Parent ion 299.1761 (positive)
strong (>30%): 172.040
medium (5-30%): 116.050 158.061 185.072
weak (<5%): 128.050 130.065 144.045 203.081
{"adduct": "[M+H]+", "candidate_formulas": "C15H23FN2O3 (-1.5 ppm), C18H22N2O2 (+2.3 ppm), C15H26ClF3 (+4.4 ppm), C10H27ClN6S (-6.1 ppm), C13H22F4N2O (+6.7 ppm); 24 CHNOPSFCl formulas within 10 ppm", "formula": "C18H22N2O2", "fragments": "185.072 C11H9N2O+; 172.040 C10H6NO2+; 130.065 C9H8N+; 128.050 C9H6N+; 116.050 C8H6N+", "name": "N-cycloheptyl-N-methyl-2-oxo-1,2-dihydroquinoline-3-carboxamide", "smiles": "CN(C(=O)c1cc2ccccc2[nH]c1=O)C1CCCCCC1", "instrument": "Bruker timsTOF Pro 2", "collision_energy": "40 eV", "ccs": "171.1"}
